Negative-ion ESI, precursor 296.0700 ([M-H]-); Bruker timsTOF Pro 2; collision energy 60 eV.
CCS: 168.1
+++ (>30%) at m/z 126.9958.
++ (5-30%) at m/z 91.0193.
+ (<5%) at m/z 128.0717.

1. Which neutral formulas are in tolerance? C14H16ClNO4 (+1.7 ppm), C18H10F3N (+2.5 ppm), C10H9F2N7O2 (-4.4 ppm); 47 CHNOPSFCl formulas within 10 ppm
2. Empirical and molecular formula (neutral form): C14H16ClNO4
3. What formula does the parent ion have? C14H15ClNO4-
4. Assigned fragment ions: 126.9958 C6H4ClO-; 91.0193 C6H3O-
5. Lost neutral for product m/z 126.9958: C8H11NO3
6. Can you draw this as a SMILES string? C(Oc1ccc(Cl)cc1)C(=O)N1CCCC1(C)C(=O)O
